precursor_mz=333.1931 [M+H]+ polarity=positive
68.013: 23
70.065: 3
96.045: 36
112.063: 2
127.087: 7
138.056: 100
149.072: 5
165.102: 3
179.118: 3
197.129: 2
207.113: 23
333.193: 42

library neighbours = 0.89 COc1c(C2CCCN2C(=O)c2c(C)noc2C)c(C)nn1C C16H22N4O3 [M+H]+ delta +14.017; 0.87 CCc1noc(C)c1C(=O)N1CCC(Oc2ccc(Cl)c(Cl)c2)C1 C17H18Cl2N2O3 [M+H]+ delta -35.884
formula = C17H24N4O3
precursor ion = C17H25N4O3+
fragments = 207.113 C11H15N2O2+, 149.072 C8H9N2O+, 138.056 C7H8NO2+, 127.087 C6H11N2O+, 96.045 C5H6NO+, 68.013 C3H2NO+
diagnostic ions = 70.065 = pyrrolinium (proline/pyrrolidine immonium)
rdbe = 8
smiles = c1(C2CCCN2C(=O)c2c(CC)noc2C)c(C)nn(C)c1OC
instrument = Bruker timsTOF Pro 2
collision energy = stepped 20/40/60 eV
ccs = 180.8
